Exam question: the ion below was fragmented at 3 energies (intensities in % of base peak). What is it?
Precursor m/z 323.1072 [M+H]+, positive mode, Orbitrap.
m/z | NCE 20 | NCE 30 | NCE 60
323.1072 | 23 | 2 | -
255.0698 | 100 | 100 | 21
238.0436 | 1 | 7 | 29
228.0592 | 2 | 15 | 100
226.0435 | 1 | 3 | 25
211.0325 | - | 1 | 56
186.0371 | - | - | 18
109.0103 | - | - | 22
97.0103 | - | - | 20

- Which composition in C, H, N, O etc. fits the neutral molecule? C16H14N6S
- Assigned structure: c1cnc2ncnc(NCC(c3ccsc3)n3cccn3)c2c1
